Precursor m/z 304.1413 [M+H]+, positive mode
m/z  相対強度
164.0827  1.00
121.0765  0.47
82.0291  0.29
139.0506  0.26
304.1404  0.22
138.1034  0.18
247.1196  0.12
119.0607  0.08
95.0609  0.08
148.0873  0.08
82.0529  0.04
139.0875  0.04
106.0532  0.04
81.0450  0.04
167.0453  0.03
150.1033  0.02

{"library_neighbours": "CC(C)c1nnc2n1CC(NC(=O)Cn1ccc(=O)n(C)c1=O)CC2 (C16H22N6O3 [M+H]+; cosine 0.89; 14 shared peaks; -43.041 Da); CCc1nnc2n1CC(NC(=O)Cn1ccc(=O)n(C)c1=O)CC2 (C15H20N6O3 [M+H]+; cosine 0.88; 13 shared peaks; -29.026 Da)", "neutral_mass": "303.1331", "candidate_formulas": "C13H25Cl2F2N (+2.7 ppm), C14H17N5O3 (+2.9 ppm), C10H22FNO8 (+3.6 ppm), C8H19F2N5O5 (-4.6 ppm), C12H14FN9 (-5.3 ppm); 29 CHNOPSFCl formulas within 10 ppm", "formula": "C14H17N5O3", "smiles": "C1Cc2nccn2CC1NC(=O)Cn1ccc(=O)n(C)c1=O", "name": "N-{5H,6H,7H,8H-imidazo[1,2-a]pyridin-6-yl}-2-(3-methyl-2,4-dioxo-1,2,3,4-tetrahydropyrimidin-1-yl)acetamide", "instrument": "Bruker timsTOF Pro 2", "collision_energy": "40 eV", "ccs": "166.2"}
